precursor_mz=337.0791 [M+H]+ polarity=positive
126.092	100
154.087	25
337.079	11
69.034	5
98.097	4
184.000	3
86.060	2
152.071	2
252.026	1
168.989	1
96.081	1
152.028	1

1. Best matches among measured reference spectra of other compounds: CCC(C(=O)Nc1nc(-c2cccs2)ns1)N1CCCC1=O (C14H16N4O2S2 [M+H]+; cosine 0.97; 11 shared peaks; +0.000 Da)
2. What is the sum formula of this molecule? C14H16N4O2S2
3. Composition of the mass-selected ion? C14H17N4O2S2+
4. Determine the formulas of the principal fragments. 154.087 C8H12NO2+, 126.092 C7H12NO+, 69.034 C4H5O+
5. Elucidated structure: CCC(C(=O)Nc1nc(-c2ccsc2)ns1)N1CCCC1=O
6. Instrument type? Bruker timsTOF Pro 2
7. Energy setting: 20/40/60 eV combined
8. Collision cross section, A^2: 177.9
